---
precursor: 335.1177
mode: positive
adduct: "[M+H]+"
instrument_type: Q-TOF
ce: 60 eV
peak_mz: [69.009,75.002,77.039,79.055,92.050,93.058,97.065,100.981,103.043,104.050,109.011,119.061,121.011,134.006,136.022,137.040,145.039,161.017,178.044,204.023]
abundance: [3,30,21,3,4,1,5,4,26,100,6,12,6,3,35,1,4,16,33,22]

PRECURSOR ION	C15H19N4O3S+
FRAGMENTS	204.023 C9H6N3OS+; 178.044 C8H8N3S+; 161.017 C8H5N2S+; 119.061 C7H7N2+; 104.050 C7H6N+; 103.043 C7H5N+; 97.065 C6H9O+; 77.039 C6H5+
FORMULA	C15H18N4O3S
NAME	1-[(4-hydroxyoxan-4-yl)methyl]-3-(5-phenyl-1,3,4-thiadiazol-2-yl)urea
SMILES	O=C(NCC1(O)CCOCC1)Nc1nnc(-c2ccccc2)s1
